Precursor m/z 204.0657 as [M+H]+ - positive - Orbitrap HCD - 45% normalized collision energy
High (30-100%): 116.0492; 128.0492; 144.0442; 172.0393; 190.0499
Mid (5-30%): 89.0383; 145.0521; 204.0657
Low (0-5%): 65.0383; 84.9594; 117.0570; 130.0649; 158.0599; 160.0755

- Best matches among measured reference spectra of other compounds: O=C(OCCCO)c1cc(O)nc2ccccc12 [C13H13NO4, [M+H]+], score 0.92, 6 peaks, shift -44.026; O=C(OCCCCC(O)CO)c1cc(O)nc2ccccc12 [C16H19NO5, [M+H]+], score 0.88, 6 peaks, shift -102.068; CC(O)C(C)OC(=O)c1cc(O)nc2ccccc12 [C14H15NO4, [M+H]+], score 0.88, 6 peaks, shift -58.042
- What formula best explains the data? C11H9NO3
- Can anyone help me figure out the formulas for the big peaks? 190.0499 C10H8NO3+, 144.0442 C9H6NO+, 116.0492 C8H6N+
- SMILES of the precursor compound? COc1c(C(=O)O)cnc2ccccc12
